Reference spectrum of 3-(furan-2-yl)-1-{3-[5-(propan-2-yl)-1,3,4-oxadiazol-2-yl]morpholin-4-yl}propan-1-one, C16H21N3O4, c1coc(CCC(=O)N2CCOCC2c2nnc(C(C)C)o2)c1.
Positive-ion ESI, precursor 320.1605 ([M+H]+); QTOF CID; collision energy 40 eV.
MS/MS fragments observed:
**Major** 86.0603,113.0716
**Moderate** 81.0339
Ion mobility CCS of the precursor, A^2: 169.1
